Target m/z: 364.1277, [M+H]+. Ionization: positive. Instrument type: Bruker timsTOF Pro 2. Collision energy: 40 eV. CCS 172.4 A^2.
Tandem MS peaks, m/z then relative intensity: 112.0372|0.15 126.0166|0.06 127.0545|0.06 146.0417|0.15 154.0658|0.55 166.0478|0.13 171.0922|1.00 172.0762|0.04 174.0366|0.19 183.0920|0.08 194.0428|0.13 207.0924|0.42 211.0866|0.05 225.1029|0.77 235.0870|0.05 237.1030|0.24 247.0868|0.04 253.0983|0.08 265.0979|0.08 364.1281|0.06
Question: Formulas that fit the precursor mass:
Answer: C18H16F3N3O2 (+2.6 ppm), C8H14F5N9O2 (+3.8 ppm), C20H17N3O4 (-4.1 ppm), C13H19F2N5O3S (+7.6 ppm); 99 CHNOPSFCl formulas within 10 ppm
Question: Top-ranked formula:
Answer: C18H16F3N3O2
Question: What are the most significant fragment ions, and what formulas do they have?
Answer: 253.0983 C15H13N2O2+; 194.0428 C7H7F3NO2+; 183.0920 C12H11N2+; 174.0366 C7H6F2NO2+; 171.0922 C11H11N2+; 166.0478 C6H7F3NO+; 146.0417 C6H6F2NO+; 112.0372 C3H5F3N+
Question: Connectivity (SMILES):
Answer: c1(NC(=O)C2CC(=O)N(CC(F)(F)F)C2)ncccc1-c1ccccc1
